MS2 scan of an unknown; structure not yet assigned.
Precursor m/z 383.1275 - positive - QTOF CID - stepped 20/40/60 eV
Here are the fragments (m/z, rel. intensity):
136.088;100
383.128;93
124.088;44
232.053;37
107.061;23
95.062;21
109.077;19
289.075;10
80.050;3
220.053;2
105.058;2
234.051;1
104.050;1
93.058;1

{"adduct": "[M+H]+", "neutral_mass": "382.1197", "precursor_ion": "C20H20ClN4O2+", "formula": "C20H19ClN4O2", "smiles": "O=C(CN1CCc2[nH]ncc2C1)Nc1ccc(Oc2ccccc2Cl)cc1"}
